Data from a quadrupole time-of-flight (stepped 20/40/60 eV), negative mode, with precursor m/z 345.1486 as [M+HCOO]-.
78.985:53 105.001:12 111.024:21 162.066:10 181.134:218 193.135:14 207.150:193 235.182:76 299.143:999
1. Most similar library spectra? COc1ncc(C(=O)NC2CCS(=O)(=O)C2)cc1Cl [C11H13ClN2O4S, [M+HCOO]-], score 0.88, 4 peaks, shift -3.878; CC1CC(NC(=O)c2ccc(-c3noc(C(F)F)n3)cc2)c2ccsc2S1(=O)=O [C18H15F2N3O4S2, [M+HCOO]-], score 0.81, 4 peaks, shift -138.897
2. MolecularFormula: C14H24N2O3S
3. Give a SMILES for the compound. C1CS(=O)(=O)CCN1CC(=O)NCC1(C2CC2)CCC1
4. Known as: N-[(1-cyclopropylcyclobutyl)methyl]-2-(1,1-dioxo-1lambda6-thiomorpholin-4-yl)acetamide
